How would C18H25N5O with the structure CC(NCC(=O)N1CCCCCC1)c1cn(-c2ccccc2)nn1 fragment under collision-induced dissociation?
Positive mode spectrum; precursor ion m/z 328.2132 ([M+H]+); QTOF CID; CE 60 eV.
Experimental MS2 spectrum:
77.039|1.00,89.039|0.02,91.055|0.21,98.096|0.02,100.113|0.23,101.039|0.03,102.046|0.03,103.054|0.06,104.050|0.36,115.055|0.34,117.058|0.11,117.070|0.08,118.065|0.04,127.054|0.14,128.049|0.12,129.057|0.08,142.066|0.09,143.073|0.64,144.081|0.29
Collision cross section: 186.0
